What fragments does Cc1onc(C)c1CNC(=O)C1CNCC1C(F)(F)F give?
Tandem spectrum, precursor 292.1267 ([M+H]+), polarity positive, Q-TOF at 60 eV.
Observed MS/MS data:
[68.050, 100] "C4H6N+"
[89.019, 13] "C4H3F2+"
[91.036, 7] "C4H5F2+"
[98.040, 20] "C5H5FN+"
[109.026, 18] "C4H4F3+"
[110.060, 7] "C6H8NO+"
[116.031, 3] "C5H4F2N+"
[118.047, 3] "C5H6F2N+"
[136.036, 2] "C5H5F3N+"
[137.021, 13] "C5H4F3O+"
[138.053, 23] "C5H7F3N+"
[154.046, 2]
[166.047, 5] "C6H7F3NO+"
